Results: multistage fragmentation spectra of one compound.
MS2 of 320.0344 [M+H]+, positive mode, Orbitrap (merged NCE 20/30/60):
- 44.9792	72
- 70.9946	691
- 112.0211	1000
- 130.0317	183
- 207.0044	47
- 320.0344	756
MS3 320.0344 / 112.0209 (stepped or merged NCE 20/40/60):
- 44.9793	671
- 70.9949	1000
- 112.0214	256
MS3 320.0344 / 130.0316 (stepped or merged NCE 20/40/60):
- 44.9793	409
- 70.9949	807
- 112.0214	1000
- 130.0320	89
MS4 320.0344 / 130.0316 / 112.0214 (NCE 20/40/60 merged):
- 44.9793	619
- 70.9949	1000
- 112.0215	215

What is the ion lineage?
C14H14N3S3+, minus C9H8N2S2 gives C5H6NS+
Formula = C14H13N3S3
Smiles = Cc1nc(CSc2ncnc3sc4c(c23)CCC4)cs1
